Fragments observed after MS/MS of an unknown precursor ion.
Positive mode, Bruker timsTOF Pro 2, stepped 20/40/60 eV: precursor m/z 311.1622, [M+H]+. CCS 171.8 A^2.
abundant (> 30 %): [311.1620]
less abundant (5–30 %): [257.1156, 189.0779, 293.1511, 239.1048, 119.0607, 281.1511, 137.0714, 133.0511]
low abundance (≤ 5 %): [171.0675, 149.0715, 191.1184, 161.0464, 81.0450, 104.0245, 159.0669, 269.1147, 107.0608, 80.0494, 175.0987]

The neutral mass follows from [M+H]+ as 311.1622 - 1.0073 = 310.1549 Da.
Even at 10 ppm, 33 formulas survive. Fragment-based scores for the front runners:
C8H20ClFN10 +1.4 ppm, 63%
C13H19FN6O2 -1.4 ppm, 69%
C16H18N6O +2.3 ppm, 100%
C14H23N4O2P -3.0 ppm, 94%
C15H22N2O5 +6.6 ppm, 87%
The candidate C16H18N6O wins on explained fragment intensity; error +2.3 ppm, RDBE 11.
Annotated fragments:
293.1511 C16H17N6+, loss of water (H2O)
257.1156 C12H13N6O+, loss of C4H6
239.1048 C12H11N6+, loss of C4H8O
189.0779 C9H9N4O+, loss of C7H10N2
119.0607 C7H7N2+, loss of C9H12N4O
Conclusion: 6-{[(2R,3S)-2-[1-(cyclopropylmethyl)-1H-pyrazol-4-yl]oxolan-3-yl]amino}pyrazine-2-carbonitrile, C16H18N6O, N#Cc1cncc(NC2CCOC2c2cnn(CC3CC3)c2)n1.
